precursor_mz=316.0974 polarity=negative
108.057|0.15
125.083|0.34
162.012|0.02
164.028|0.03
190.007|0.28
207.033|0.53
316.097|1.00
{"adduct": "[M-H]-", "formula": "C15H16ClN5O", "groups": "amide, benzene ring, indole, aryl chloride", "smiles": "CC(C)(NC(=O)Cc1c[nH]c2cc(Cl)ccc12)c1nnc[nH]1", "instrument": "Bruker timsTOF Pro 2", "collision_energy": "20 eV", "ccs": "172.0"}
